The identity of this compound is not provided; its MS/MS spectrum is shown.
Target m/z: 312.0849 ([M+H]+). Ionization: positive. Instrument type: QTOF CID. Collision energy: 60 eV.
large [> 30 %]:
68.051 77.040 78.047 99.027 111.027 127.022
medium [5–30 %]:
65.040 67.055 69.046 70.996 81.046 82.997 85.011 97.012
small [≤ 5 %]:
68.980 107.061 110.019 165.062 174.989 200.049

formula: C13H17N3O2S2
smiles: Cc1cc(C)c(S(=O)(=O)N2CCC(n3cccn3)C2)s1
